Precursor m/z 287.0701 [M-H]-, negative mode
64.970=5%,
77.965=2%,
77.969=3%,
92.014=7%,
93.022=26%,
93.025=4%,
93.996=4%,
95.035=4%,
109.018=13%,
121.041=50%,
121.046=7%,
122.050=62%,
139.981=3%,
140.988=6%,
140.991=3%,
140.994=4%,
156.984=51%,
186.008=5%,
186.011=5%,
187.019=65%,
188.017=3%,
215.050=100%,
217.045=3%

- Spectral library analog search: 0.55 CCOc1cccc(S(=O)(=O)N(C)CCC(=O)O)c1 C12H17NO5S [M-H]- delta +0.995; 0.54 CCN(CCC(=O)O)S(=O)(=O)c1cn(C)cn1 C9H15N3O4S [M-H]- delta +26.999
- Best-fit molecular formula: C11H16N2O5S
- Identify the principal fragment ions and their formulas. 187.019 C6H7N2O3S-, 156.984 C5H3NO3S-, 93.022 C5H3NO-
- Assigned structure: CCOc1ccc(S(=O)(=O)N(C)CCC(=O)O)cn1
- MS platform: Bruker timsTOF Pro 2
- Energy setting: 40 eV
- CCS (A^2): 166.8
